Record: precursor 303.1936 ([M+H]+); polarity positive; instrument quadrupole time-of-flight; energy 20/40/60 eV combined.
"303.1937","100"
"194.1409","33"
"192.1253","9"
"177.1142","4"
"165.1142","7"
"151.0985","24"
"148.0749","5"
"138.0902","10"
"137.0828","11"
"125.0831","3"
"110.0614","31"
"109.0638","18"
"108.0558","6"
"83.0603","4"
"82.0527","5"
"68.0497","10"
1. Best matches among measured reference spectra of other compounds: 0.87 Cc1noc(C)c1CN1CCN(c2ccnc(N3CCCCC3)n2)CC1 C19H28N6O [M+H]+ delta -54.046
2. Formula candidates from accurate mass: C12H23FN6O2 (-1.1 ppm), C7H24ClFN10 (+1.7 ppm), C14H26F4O2 (-1.9 ppm), C15H22N6O (+2.7 ppm); 17 CHNOPSFCl formulas within 10 ppm
3. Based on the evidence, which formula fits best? C15H22N6O
4. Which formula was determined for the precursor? C15H23N6O+
5. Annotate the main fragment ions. 194.1409 C9H16N5+, 151.0985 C7H11N4+, 110.0614 C6H8NO+
6. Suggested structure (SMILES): Cc1cc(N2CCN(Cc3c(C)noc3C)CC2)nc(N)n1
